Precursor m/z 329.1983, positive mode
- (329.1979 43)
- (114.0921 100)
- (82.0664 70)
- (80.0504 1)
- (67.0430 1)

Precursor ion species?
[M+H]+
Candidate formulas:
C10H26ClFN8O (+2.5 ppm), C18H24N4O2 (+3.3 ppm), C13H30FN2O4P (-5.2 ppm), C23H24N2 (-8.9 ppm); 27 CHNOPSFCl formulas within 10 ppm
Proposed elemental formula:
C18H24N4O2
Which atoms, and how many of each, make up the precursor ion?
C18H25N4O2+
Assign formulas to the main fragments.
114.0921 C6H12NO+, 82.0664 C5H8N+
The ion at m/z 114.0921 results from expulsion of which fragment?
C12H13N3O
Proposed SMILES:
COC1CC(C(=O)Nc2cnn(-c3ccc(C)cc3C)c2)N(C)C1
Which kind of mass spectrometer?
Bruker timsTOF Pro 2
Energy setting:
stepped 20/40/60 eV
Collision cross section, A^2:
186.0
